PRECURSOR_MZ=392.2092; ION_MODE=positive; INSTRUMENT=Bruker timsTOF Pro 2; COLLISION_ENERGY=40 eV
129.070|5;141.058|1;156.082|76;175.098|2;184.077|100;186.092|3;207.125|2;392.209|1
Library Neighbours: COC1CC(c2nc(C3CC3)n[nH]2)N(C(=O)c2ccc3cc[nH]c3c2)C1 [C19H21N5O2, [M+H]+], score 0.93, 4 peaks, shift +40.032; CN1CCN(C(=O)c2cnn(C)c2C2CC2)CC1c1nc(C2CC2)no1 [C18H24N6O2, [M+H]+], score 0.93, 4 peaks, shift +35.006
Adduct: [M+H]+
Candidate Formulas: C19H26FN5O3 (-0.1 ppm), C22H25N5O2 (+2.8 ppm), C27H25N3 (-7.5 ppm); 63 CHNOPSFCl formulas within 10 ppm
Formula: C22H25N5O2
Fragments: 186.092 C12H12NO+; 184.077 C12H10NO+; 156.082 C11H10N+
Smiles: COC1CC(c2nc(C3CC3)n[nH]2)N(C(=O)c2cc3cc(C)ccc3nc2C)C1
Name: 3-[(2S,4R)-2-(3-cyclopropyl-1H-1,2,4-triazol-5-yl)-4-methoxypyrrolidine-1-carbonyl]-2,6-dimethylquinoline
